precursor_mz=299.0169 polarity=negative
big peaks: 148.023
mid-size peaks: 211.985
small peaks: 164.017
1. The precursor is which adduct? [M-H]-
2. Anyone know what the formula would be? C11H12N2O4S2
3. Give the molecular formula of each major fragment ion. 211.985 C8H6NO2S2-; 148.023 C8H6NS-
4. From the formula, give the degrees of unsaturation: 7
5. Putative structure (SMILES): O=C(O)CN(C)S(=O)(=O)c1ccc2nc(C)sc2c1
6. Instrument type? Bruker timsTOF Pro 2
7. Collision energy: 40 eV
8. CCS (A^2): 167.6
